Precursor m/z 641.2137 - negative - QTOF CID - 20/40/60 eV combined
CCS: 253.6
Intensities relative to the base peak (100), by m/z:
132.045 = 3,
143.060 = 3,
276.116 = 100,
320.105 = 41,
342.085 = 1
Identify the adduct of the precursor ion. [2M-H]-
What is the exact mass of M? 321.1113
Which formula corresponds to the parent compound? C18H15N3O3
Molecular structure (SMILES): O=C(O)Cc1cccc(NC(=O)c2ccc(-n3ccnc3)cc2)c1
